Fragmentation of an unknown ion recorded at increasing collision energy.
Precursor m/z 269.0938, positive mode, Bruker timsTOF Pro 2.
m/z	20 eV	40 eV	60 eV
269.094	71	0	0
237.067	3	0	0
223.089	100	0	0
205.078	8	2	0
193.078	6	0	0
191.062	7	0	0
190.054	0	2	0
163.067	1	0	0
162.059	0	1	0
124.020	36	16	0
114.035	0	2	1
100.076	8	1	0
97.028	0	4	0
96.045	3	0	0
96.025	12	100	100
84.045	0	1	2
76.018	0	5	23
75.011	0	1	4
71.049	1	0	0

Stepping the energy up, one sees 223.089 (C11H12FN2O2+) lose its lead to 96.025 (C5H3FN+).
Q: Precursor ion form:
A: [M+H]+
Q: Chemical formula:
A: C12H13FN2O4
Q: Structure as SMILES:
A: COC1(C(=O)O)CCN(C(=O)c2ccc(F)cn2)C1
